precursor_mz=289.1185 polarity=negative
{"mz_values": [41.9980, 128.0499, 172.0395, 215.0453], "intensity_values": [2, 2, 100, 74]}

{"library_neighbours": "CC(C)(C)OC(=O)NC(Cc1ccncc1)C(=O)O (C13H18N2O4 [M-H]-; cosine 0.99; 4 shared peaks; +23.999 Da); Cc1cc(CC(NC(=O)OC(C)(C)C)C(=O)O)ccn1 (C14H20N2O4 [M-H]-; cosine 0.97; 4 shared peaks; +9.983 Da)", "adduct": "[M-H]-", "neutral_mass": "290.1267", "formula": "C15H18N2O4", "precursor_ion": "C15H17N2O4-", "fragments": "215.0453 C11H7N2O3-; 172.0395 C10H6NO2-", "smiles": "CC(C)(C)OC(=O)NC(Cc1ccccc1C#N)C(=O)O", "instrument": "Orbitrap ID-X", "collision_energy": "NCE 15"}
